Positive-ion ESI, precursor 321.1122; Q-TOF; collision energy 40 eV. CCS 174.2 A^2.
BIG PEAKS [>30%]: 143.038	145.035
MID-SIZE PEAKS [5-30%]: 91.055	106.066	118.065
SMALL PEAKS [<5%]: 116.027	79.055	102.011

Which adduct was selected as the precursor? [M+H]+. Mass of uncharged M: 320.1040. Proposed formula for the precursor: C15H18ClN4O2+. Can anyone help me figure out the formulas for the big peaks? 143.038 C6H8ClN2+, 118.065 C8H8N+, 106.066 C7H8N+, 91.055 C7H7+. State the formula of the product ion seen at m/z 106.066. C7H8N+. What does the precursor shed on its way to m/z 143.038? C9H10N2O2. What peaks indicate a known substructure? 91.055 = benzyl/tropylium. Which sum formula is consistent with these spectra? C15H17ClN4O2. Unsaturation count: 9. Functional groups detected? amide; benzene ring; pyrazole; aryl chloride. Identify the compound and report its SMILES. Cc1nn(CC(=O)NC(C(N)=O)c2ccccc2)c(C)c1Cl.
